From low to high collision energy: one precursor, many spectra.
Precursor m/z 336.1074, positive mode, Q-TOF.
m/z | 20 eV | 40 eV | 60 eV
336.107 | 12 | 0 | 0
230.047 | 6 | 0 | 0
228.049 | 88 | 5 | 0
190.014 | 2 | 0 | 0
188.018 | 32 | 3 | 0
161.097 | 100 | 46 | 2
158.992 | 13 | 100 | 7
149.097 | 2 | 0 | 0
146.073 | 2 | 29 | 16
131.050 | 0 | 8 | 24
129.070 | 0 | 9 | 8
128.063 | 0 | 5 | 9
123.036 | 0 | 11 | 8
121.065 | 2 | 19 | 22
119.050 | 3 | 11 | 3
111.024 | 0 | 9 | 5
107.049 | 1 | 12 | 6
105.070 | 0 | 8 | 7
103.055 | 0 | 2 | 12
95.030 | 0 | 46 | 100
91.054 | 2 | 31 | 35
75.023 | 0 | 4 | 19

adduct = [M+H]+
formula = C17H18FNO3S
smiles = COc1ccccc1C1CCN(S(=O)(=O)c2ccccc2F)C1
